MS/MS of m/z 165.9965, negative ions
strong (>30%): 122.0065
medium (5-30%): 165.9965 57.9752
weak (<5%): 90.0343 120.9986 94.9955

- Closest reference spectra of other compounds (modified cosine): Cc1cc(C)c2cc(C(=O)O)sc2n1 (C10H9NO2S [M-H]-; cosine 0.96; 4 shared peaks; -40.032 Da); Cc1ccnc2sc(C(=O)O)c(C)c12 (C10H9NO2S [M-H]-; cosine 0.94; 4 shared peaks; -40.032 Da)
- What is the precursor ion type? [M-H]-
- What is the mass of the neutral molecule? 167.0041
- What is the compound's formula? C7H5NO2S
- Which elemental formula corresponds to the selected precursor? C7H4NO2S-
- What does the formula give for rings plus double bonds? 6
- Any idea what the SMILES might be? O=C(O)c1cc2ccsc2[nH]1
- Instrument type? Orbitrap ID-X
- Collision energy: merged NCE 20/30/60
